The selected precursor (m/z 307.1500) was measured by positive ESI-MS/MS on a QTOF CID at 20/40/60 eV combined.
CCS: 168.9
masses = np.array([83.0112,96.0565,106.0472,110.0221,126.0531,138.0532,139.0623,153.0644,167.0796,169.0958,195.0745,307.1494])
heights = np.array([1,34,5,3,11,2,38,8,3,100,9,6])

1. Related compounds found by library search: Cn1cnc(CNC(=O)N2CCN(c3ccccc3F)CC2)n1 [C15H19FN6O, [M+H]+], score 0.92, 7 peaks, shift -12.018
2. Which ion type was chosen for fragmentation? [M+H]+
3. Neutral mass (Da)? 306.1416
4. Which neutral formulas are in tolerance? C11H17F3N6O (+3.7 ppm), C24H18 (+6.1 ppm), C14H16F2N6 (+7.4 ppm), C18H23FOS (-8.6 ppm); 31 CHNOPSFCl formulas within 10 ppm
5. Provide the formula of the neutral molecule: C11H17F3N6O
6. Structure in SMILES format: C(=O)(NCc1ncn(C)n1)N1CCN(CC(F)(F)F)CC1
